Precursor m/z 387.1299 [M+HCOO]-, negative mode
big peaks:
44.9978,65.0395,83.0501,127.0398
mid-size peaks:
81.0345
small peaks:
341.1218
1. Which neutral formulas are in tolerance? C16H22O8 (+0.7 ppm), C15H26ClF2O2P (-2.9 ppm), C10H23N4O7P (+3.7 ppm); 32 CHNOPSFCl formulas within 5 ppm
2. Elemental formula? C16H22O8
3. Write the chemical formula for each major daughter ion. 127.0398 C6H7O3-, 83.0501 C5H7O-, 81.0345 C5H5O-, 65.0395 C5H5-, 44.9978 CHO2-
4. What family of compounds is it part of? Carboxylic acids and derivatives / Tricarboxylic acids and derivatives
5. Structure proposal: C(C)(OC(C)=O)C(C=CC(O)C(O)C1CC=CC(=O)O1)OC(C)=O
6. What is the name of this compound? 6-(1,2-Dihydroxy-5,6-diacetoxy-3-heptenyl)-5,6-dihydro-2H-pyran-2-one
7. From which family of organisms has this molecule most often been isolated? Lamiaceae
8. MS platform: Orbitrap ID-X, MSn scans merged into one pseudo-MS2
9. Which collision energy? NCE 15/20/40/60 merged
